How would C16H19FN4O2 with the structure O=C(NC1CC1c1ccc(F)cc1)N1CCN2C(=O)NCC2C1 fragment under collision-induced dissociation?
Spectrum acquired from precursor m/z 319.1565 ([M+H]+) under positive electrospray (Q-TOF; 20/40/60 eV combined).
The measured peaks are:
strong (>30%): 111.0559 126.0667 [C5H8N3O+] 140.0826 142.0981 [C6H12N3O+] 168.0771 [C7H10N3O2+] 319.1567 [C16H20FN4O2+]
medium (5-30%): 85.0394 [C3H5N2O+] 135.0609 [C9H8F+]
CCS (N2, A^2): 173.7
